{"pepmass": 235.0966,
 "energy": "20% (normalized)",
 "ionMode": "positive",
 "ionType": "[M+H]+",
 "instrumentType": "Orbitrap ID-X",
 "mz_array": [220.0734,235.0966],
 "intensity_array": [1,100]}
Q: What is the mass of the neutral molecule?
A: 234.0892
Q: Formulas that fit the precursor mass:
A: C13H14O4 (+0.5 ppm), C11H16F2OS (+1.4 ppm), C6H14N6O2S (-2.4 ppm), C8H15ClN4O2 (+4.1 ppm), C10H15FO5 (-4.4 ppm); 6 CHNOPSFCl formulas within 5 ppm
Q: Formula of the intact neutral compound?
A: C13H14O4
Q: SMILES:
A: O=C1CC(C)Oc2c3c(cc(OC)c21)OCC3
Q: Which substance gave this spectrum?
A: Antibiotic LL-D253gamma
